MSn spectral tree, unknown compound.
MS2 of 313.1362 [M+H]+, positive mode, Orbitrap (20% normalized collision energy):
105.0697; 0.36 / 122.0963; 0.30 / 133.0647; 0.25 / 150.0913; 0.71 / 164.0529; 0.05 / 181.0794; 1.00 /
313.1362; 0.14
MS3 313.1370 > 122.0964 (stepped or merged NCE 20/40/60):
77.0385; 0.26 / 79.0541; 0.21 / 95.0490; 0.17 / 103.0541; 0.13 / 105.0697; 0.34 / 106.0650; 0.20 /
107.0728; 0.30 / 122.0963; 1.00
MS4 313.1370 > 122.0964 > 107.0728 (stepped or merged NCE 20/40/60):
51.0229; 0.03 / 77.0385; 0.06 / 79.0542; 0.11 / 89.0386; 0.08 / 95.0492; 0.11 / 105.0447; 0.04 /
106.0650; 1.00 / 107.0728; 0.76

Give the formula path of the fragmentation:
C18H21N2OS+ -(C10H9NOS)-> C8H12N+ -(CH3)-> C7H9N+
formula	C18H20N2OS
smiles	Cc1cccc(NC(S)=NC(=O)CCc2ccccc2)c1C
